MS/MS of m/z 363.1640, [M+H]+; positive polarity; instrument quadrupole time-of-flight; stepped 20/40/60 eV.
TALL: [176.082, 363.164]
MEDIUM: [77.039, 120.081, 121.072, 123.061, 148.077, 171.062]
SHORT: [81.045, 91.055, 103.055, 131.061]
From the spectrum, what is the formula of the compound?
C18H20F2N4O2
Fragmentation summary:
176.082 C9H10N3O+, 171.062 C9H9F2O+, 123.061 C8H8F+, 120.081 C8H10N+, 103.055 C8H7+
SMILES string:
Cc1ccc(OC(F)F)c(CNC(=O)c2ccc(N3CCCC3)nn2)c1
Name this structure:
N-{[2-(difluoromethoxy)-5-methylphenyl]methyl}-6-(pyrrolidin-1-yl)pyridazine-3-carboxamide
